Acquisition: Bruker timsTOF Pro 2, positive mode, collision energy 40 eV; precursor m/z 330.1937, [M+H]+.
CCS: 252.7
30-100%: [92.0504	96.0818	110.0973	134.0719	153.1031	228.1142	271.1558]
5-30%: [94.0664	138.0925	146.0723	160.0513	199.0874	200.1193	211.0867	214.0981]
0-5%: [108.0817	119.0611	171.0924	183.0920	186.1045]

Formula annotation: C17H23N5O2
Annotation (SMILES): CNC(=O)CN1CCC(Cc2nc(-c3cccc(C)n3)no2)CC1
